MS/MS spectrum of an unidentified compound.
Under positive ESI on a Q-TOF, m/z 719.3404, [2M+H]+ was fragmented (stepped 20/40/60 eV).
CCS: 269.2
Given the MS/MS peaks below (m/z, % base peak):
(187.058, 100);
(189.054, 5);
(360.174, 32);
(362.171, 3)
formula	C19H25N3O2S
smiles	Cc1ccc(C(NC(=O)CN(C)CC(=O)N(C)C)c2cccs2)cc1
